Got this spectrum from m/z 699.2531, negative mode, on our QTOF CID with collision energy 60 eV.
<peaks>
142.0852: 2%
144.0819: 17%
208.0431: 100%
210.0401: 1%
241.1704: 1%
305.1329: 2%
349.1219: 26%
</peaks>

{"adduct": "[2M-H]-", "formula": "C17H22N2O4S", "fragments": "208.0431 C10H10NO2S-; 144.0819 C10H10N-", "smiles": "Cc1c(S(=O)(=O)N2CCCC(C)C2C(=O)O)c2ccccc2n1C"}
